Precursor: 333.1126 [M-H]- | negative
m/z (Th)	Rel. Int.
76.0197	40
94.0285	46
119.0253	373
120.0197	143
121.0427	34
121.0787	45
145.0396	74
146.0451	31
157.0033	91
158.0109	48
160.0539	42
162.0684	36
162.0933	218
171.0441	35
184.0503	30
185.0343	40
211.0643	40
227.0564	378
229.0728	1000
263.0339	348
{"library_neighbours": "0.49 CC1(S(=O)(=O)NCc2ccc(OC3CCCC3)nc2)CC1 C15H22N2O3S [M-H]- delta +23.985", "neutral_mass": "334.1197", "candidate_formulas": "C16H19ClN4O2 (+0.7 ppm), C14H23O7P (+5.2 ppm), C12H25Cl2FN2O3 (-8.2 ppm); 75 CHNOPSFCl formulas within 10 ppm", "formula": "C16H19ClN4O2", "precursor_ion": "C16H18ClN4O2-", "fragments": "263.0339 C11H8ClN4O2-, 229.0728 C11H9N4O2-, 227.0564 C11H7N4O2-, 162.0933 C10H12NO-, 119.0253 C6H3N2O-", "rdbe": "9", "smiles": "Cn1ncc(NCc2ccc(OC3CCCC3)nc2)c(Cl)c1=O", "instrument": "Bruker timsTOF Pro 2", "collision_energy": "40 eV", "ccs": "189.5"}
